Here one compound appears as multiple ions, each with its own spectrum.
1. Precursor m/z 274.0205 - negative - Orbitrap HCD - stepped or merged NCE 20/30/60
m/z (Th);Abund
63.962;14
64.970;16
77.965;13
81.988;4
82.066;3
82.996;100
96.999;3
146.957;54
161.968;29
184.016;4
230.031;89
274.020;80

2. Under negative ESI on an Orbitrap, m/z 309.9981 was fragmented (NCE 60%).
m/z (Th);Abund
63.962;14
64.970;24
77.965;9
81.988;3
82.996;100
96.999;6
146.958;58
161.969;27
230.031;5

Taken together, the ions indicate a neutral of 275.0278 from 274.0205 as [M-H]-; 275.0287 from 309.9981 as [M+Cl]-.
FORMULA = C10H13NO4S2
FRAGMENTS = from the [M+Cl]- precursor, 161.969 C4H4NO2S2-; 146.958 C4H3O2S2-; 82.996 C4H3S-; 64.970 HO2S-; 63.962 O2S-
SMILES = O=C(O)C1CCN(S(=O)(=O)c2cccs2)CC1
